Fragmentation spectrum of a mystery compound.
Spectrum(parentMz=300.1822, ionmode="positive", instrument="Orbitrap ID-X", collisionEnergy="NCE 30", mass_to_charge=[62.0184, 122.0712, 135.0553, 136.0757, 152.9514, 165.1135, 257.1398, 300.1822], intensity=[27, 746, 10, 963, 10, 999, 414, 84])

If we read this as [M+H]+, the neutral should be 300.1822 - 1.0073 = 299.1749 Da.
With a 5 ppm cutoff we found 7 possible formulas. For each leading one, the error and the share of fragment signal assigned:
C8H23ClFN9 +0.1 ppm, 44%
C16H21N5O +1.0 ppm, 99%
C16H29NS2 +2.6 ppm, 14%
C13H22FN5O2 -2.8 ppm, 99%
C14H26N3O2P -4.5 ppm, 54%
Result: C16H21N5O (+1.0 ppm, RDBE 9). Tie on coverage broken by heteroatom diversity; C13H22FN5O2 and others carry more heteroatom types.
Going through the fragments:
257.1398 C14H17N4O+, loss of C2H5N
165.1135 C8H13N4+, loss of C8H9NO
136.0757 C8H10NO+, loss of C8H12N4
122.0712 C6H8N3+, loss of C10H14N2O
The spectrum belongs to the C16H21N5O compound Cc1cc(C)c(CNc2ncnc3c2CN(C)CC3)c(=O)[nH]1.
